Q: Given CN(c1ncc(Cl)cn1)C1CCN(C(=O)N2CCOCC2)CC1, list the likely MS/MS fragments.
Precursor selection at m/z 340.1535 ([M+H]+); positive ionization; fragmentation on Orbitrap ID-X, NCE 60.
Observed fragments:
114.0546 (100, C5H8NO2+), 67.0539 (73, C5H7+), 70.0284 (64, C3H4NO+), 110.0597 (34, C6H8NO+), 182.0481 (30, C8H9ClN3+), 144.0321 (10, C5H7ClN3+), 253.0855 (7, C11H14ClN4O+), 42.0337 (6, C2H4N+), 225.0542 (5, C9H10ClN4O+), 133.0759 (4, C8H9N2+), 65.0383 (3, C5H5+)
